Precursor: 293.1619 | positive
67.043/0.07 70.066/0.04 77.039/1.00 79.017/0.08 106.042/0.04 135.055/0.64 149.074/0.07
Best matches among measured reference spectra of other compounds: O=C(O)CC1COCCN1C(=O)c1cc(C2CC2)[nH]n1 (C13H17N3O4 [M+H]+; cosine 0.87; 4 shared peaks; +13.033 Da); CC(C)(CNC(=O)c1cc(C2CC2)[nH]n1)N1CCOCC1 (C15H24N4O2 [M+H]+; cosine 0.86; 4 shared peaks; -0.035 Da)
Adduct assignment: [M+H]+
Composition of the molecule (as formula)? C14H20N4O3
Assign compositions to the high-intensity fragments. 135.055 C7H7N2O+; 106.042 C5H4N3+; 79.017 C5H3O+; 70.066 C4H8N+; 67.043 C4H5N+
Please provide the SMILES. COCC(=O)N1CCN(C(=O)c2cc(C3CC3)[nH]n2)CC1
Instrument: Bruker timsTOF Pro 2
Energy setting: 60 eV
CCS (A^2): 171.4
